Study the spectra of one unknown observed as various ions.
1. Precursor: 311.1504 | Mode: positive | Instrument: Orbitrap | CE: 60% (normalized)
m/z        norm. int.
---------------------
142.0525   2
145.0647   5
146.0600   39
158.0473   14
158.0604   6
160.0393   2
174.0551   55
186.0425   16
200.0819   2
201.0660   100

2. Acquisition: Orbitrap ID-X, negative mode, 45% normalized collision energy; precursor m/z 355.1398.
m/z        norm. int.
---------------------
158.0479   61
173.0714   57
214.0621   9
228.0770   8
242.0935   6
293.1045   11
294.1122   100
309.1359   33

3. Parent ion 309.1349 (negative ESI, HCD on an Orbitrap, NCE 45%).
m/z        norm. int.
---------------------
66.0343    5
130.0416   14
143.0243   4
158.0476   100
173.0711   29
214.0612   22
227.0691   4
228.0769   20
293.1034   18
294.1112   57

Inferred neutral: 310.1431 from 311.1504 as [M+H]+; 310.1416 from 355.1398 as [M+HCOO]-; 310.1422 from 309.1349 as [M-H]-
{"formula": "C17H18N4O2", "fragments": "from the [M-H]- precursor, 294.1112 C16H14N4O2-; 228.0769 C12H10N3O2-; 214.0612 C11H8N3O2-; 173.0711 C10H9N2O-; 158.0476 C9H6N2O-", "smiles": "N(CCn1cccc1)C(=O)c1cn[nH]c1-c1ccc(OC)cc1"}
